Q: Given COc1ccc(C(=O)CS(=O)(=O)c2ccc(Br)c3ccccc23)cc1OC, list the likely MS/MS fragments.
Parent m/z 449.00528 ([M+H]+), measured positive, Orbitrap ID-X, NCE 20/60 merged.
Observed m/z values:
#1 (139.07588) 100 C8H11O2+
#2 (268.92841) 22 C10H6BrO2S+
#3 (151.07565) 20 C9H11O2+
#4 (124.05177) 19 C7H8O2+
#5 (165.05511) 16 C9H9O3+
#6 (310.93991) 11
#7 (205.97304) 7 C10H7Br+
#8 (222.97548) 7
#9 (243.03451) 6
#10 (144.05627) 5
